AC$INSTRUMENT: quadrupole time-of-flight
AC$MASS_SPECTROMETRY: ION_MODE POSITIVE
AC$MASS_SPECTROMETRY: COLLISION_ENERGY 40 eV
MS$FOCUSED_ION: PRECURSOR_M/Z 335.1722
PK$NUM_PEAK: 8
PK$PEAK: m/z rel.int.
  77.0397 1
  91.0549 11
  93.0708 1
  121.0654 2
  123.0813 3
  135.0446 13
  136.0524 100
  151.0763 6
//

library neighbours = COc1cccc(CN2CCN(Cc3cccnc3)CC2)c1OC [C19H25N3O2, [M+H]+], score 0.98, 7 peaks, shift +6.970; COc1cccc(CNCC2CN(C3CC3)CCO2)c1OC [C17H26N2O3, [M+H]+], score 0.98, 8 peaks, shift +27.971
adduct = [M+H]+
formula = C16H22N4O4
fragments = 151.0763 C9H11O2+, 136.0524 C6H6N3O+, 135.0446 C8H7O2+, 91.0549 C7H7+
smiles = COCCn1ccc(NC(=O)NCc2cccc(OC)c2OC)n1
